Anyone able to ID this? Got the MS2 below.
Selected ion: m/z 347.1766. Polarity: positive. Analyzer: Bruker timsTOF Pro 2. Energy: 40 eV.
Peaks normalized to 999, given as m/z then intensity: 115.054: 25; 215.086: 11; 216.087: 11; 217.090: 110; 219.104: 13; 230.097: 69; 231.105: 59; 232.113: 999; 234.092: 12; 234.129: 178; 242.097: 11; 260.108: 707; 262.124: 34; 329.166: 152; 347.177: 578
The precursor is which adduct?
[M+H]+
Formula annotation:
C22H22N2O2
Can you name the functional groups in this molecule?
amide, alcohol, benzene ring, pyridine, pyrrolidine
Resolved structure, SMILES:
Cc1nc2ccccc2c(-c2ccccc2)c1CC(=O)N1CCC(O)C1
